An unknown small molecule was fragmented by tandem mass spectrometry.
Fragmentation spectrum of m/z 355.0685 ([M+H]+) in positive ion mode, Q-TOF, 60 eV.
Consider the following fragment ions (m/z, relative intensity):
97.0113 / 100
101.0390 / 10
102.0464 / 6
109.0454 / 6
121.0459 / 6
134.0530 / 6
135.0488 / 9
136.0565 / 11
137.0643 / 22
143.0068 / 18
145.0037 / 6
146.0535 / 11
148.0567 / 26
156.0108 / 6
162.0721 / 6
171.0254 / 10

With [M+H]+ as the ion type, we get M = 355.0685 - 1.0073 = 354.0612.
Taking C16H16ClFN2O2S from the 142 candidates at 10 ppm (+2.0 ppm error, RDBE 9).
Working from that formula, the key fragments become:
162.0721 C10H9FN+, loss of C6H8ClNO2S
148.0567 C9H7FN+, loss of C7H10ClNO2S
146.0535 C10H7F+, loss of C6H10ClN2O2S
136.0565 C8H7FN+, loss of C8H10ClNO2S
101.0390 C8H5+, loss of C8H12ClFN2O2S
Annotation: O=C(NCc1ccsc1)N1CCOC(c2ccc(F)c(Cl)c2)C1, C16H16ClFN2O2S
